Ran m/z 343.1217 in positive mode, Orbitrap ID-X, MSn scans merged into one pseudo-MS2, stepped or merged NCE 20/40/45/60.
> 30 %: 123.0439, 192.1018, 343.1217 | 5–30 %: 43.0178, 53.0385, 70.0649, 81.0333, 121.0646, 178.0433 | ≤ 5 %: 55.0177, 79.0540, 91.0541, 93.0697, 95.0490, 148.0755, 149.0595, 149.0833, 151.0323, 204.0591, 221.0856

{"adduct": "[M+H]+", "formula": "C17H18N4O2S", "smiles": "Cc1cc(C(=O)N2CCN(c3ncnc4ccsc34)CC2)c(C)o1"}
